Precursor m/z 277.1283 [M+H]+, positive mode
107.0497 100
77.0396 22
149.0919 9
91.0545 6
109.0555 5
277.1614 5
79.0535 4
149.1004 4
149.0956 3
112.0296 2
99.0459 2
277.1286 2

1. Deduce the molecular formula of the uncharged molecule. C13H16N4O3
2. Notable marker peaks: 91.0545 = benzyl/tropylium, 77.0396 = phenyl
3. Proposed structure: CC(C)Oc1ccccc1CNC(=O)c1nc(=O)[nH][nH]1
4. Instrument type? Bruker timsTOF Pro 2
5. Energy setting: 20/40/60 eV combined
6. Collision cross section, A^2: 163.6
